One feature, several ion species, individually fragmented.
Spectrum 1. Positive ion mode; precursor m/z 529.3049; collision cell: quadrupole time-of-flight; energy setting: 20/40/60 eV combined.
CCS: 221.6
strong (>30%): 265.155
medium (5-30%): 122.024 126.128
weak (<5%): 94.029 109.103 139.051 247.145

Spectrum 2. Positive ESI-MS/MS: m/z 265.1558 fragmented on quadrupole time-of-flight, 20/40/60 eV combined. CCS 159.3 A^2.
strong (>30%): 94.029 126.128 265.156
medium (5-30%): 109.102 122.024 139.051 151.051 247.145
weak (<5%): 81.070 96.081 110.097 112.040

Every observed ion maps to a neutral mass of 264.1488 from 529.3049 as [2M+H]+; 264.1485 from 265.1558 as [M+H]+.
Formula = C14H20N2O3
Fragments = from the [2M+H]+ precursor, 265.155 C14H21N2O3+, 247.145 C14H19N2O2+, 126.128 C8H16N+, 122.024 C6H4NO2+, 94.029 C5H4NO+
Smiles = CCC1(CO)CCCN(C(=O)c2cccc(=O)[nH]2)C1
Name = 6-[3-ethyl-3-(hydroxymethyl)piperidine-1-carbonyl]-1,2-dihydropyridin-2-one
